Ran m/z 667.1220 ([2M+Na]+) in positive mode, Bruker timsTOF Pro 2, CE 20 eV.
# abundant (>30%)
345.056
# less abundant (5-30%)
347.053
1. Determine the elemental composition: C11H18N2O5S2
2. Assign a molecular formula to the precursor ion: C22H36N4NaO10S4+
